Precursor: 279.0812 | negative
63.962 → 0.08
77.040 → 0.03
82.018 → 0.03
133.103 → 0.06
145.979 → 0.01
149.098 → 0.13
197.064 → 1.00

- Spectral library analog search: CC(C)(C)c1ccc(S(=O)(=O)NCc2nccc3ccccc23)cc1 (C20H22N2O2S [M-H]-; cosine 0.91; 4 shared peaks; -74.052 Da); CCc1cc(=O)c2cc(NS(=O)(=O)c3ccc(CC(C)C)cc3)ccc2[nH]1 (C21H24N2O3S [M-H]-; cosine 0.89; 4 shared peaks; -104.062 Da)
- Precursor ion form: [M-H]-
- Candidate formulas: C13H16N2O3S (+1.1 ppm), C14H9FN6 (+4.3 ppm), C6H16F3N4O3P (-9.8 ppm); 35 CHNOPSFCl formulas within 10 ppm
- Give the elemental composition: C13H16N2O3S
- For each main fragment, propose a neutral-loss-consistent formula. 197.064 C10H13O2S-, 133.103 C10H13-, 82.018 C3H2N2O-, 77.040 C6H5-, 63.962 O2S-
- What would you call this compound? 2-tert-butyl-N-(1,2-oxazol-3-yl)benzene-1-sulfonamide
- Write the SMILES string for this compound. CC(C)(C)c1ccccc1S(=O)(=O)Nc1ccon1
- Instrument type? Bruker timsTOF Pro 2
- Collision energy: 40 eV
- CCS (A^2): 160.3
